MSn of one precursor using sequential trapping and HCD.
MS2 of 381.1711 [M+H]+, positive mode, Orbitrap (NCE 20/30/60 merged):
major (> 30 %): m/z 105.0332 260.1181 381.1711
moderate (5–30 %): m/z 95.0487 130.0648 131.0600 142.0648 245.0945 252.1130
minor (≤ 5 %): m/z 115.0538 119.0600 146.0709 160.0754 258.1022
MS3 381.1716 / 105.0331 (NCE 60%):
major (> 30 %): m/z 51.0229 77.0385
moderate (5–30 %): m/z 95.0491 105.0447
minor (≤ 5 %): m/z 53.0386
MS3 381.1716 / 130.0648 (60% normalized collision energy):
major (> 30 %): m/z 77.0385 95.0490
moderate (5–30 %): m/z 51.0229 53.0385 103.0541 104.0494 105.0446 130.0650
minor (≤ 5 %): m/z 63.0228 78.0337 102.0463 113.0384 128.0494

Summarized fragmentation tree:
C24H21N4O+, minus C17H16N4 gives C7H5O+
C24H21N4O+, minus C15H13N3O gives C9H8N+
1. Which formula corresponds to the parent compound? C24H20N4O
2. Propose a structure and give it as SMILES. O=C(NC(Cc1c[nH]c2ccccc12)c1nc2ccccc2[nH]1)c1ccccc1
